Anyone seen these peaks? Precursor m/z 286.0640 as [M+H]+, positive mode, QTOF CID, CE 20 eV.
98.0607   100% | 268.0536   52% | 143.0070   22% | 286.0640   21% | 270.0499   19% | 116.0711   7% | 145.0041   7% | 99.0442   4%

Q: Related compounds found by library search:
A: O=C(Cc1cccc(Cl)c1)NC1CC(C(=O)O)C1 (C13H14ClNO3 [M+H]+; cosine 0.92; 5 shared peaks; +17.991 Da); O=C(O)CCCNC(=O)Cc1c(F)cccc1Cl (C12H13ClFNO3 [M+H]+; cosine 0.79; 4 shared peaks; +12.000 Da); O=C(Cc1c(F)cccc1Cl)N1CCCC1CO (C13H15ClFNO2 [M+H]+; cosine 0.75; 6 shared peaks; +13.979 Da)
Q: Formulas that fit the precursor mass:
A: C13H13ClFNO3 (-0.3 ppm), C6H10ClF2N7O2 (+5.1 ppm), C11H12FN3O3S (-5.7 ppm), C11H12ClF4NO (+8.3 ppm); 40 CHNOPSFCl formulas within 10 ppm
Q: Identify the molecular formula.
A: C13H13ClFNO3
Q: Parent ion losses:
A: H2O (water) to 268.0536
Q: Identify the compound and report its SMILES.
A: O=C(Cc1ccc(F)cc1Cl)NC1CC(C(=O)O)C1
